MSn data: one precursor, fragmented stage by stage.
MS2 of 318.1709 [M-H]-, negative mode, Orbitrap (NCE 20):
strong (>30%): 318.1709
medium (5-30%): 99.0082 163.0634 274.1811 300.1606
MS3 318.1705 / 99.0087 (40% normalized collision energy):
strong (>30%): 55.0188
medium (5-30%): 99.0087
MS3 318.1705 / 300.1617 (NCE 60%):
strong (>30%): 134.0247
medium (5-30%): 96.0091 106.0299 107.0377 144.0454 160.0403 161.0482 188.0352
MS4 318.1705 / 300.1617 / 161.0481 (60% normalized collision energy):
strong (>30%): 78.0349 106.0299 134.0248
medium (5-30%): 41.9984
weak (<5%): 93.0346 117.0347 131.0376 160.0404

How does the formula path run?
C18H24NO4-, minus C14H21NO gives C4H3O3-
C18H24NO4-, minus H2O gives C18H22NO3-, minus C9H15O gives C9H7NO2-
formula: C18H25NO4
smiles: O=C(O)CCC(=O)Nc1ccc(OCCC2CCCCC2)cc1
